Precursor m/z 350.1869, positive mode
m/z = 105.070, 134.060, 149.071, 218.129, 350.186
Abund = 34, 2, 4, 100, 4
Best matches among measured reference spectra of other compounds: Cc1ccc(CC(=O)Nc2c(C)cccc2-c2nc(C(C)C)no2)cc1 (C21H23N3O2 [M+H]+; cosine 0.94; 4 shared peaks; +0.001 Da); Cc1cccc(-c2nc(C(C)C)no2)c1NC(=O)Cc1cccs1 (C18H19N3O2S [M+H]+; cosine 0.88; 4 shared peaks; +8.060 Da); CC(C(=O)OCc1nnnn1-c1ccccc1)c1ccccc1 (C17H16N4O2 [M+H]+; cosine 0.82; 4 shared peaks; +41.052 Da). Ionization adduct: [M+H]+. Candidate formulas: C14H28F4NO2P (+0.7 ppm), C21H23N3O2 (+1.7 ppm), C17H29ClFNO3 (-6.8 ppm), C16H21F2N7 (-8.7 ppm); 41 CHNOPSFCl formulas within 10 ppm. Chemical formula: C21H23N3O2. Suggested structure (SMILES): Cc1ccccc1CC(=O)Nc1c(C)cccc1-c1nc(C(C)C)no1. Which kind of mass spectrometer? Bruker timsTOF Pro 2. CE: 20 eV. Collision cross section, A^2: 180.8.
